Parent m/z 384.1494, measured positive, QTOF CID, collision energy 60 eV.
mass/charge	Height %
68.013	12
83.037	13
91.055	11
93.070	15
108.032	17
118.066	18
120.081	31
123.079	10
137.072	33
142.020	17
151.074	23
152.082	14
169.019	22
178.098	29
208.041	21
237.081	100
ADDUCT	[M+H]+
CANDIDATE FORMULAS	C19H21N5O2S (+1.4 ppm), C13H23ClF5N3O2 (+5.8 ppm), C11H19F6N5O3 (+7.6 ppm); 101 CHNOPSFCl formulas within 10 ppm
FORMULA	C19H21N5O2S
SMILES	CCCc1cc(=O)n2nc(NC(C)C(=O)N3Cc4ccccc4C3)sc2n1
